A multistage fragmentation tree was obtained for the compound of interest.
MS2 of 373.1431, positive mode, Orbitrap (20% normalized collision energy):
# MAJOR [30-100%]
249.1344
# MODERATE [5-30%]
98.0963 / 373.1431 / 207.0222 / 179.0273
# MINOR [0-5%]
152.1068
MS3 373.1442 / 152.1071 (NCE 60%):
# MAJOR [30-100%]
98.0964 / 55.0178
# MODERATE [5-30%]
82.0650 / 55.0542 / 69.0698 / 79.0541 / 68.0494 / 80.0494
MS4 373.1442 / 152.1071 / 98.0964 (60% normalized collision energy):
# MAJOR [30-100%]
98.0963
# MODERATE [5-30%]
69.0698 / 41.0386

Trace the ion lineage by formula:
C17H21N6O2S+, minus C8H7N5OS gives C9H14NO+, minus C3H2O gives C6H12N+
Adduct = [M+H]+
Formula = C17H20N6O2S
Smiles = n1ccn(CC2CCN(C(=O)CCc3nc(-c4cccs4)no3)CC2)n1
